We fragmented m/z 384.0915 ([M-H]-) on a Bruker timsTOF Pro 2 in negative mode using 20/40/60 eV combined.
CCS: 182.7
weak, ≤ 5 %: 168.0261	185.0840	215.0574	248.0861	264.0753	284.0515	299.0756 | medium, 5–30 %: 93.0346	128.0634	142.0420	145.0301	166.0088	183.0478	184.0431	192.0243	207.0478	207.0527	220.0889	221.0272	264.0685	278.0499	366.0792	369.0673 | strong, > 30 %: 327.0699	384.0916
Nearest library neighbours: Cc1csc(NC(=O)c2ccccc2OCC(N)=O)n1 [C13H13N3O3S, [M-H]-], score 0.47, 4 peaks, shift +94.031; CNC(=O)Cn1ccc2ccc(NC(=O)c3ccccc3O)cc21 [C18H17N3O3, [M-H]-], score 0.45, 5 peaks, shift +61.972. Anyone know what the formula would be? C20H19NO5S. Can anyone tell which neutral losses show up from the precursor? CH3 (a methyl radical) to 369.0673, H2O (water) to 366.0792. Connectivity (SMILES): CC(c1ccc(S(C)(=O)=O)cc1)N(C)C(=O)c1cc(=O)c2ccccc2o1.
